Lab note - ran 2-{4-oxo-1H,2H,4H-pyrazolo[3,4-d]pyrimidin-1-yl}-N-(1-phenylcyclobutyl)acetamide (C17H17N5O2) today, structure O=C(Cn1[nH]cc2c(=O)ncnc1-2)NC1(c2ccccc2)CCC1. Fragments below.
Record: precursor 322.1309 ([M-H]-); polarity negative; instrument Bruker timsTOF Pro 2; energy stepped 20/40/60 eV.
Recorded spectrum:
strong (>30%): 147.0310 [C6H3N4O-] 294.0996 [C15H12N5O2-] 322.1313 [C17H16N5O2-]
medium (5-30%): 120.0199 [C5H2N3O-] 174.0182 [C7H2N4O2-] 175.0257 [C7H3N4O2-]
weak (<5%): 119.0121 132.0202 [C6H2N3O-] 148.0151
